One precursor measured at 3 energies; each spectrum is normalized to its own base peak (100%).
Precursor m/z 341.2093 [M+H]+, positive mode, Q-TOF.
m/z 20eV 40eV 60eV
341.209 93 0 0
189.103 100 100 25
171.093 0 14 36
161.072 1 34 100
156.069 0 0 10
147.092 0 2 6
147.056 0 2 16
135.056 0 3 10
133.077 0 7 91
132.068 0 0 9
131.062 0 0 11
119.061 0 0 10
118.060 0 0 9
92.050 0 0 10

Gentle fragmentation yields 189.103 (C11H13N2O+) as the main ion, while stronger fragmentation makes 161.072 (C9H9N2O+) the main ion.
Q: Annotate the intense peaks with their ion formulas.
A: 189.103 C11H13N2O+; 171.093 C11H11N2+; 161.072 C9H9N2O+; 156.069 C10H8N2+; 147.056 C8H7N2O+; 133.077 C8H9N2+; 131.062 C8H7N2+; 119.061 C7H7N2+
Q: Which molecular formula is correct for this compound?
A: C18H24N6O
Q: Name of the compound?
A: 2-(piperidin-1-yl)-3-[3-(1H-1,2,3-triazol-1-yl)piperidine-1-carbonyl]pyridine
Q: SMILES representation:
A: O=C(c1cccnc1N1CCCCC1)N1CCCC(n2ccnn2)C1
